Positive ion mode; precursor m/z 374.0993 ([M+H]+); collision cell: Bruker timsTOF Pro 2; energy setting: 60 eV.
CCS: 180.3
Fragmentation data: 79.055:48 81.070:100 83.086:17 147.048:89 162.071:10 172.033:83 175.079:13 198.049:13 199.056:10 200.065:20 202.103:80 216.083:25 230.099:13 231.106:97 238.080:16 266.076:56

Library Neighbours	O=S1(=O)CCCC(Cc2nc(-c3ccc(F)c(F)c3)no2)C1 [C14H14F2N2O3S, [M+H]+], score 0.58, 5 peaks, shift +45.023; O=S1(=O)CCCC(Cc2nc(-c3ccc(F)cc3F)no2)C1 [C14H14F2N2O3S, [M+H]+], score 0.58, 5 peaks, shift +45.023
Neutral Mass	373.0915
Candidate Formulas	C17H21ClFNO3S (+1.5 ppm), C12H16ClN7O5 (+5.0 ppm), C18H13F6NO (+5.1 ppm), C16H18F2NO5P (+7.9 ppm); 124 CHNOPSFCl formulas within 10 ppm
Formula	C17H21ClFNO3S
Groups	amide, sulfone, benzene ring, aryl fluoride, aryl chloride
Smiles	Cc1c(F)cc(Cl)c2c1CCCN2C(=O)CC1CCCS(=O)(=O)C1
Name	3-[2-(8-chloro-6-fluoro-5-methyl-1,2,3,4-tetrahydroquinolin-1-yl)-2-oxoethyl]-1lambda6-thiane-1,1-dione
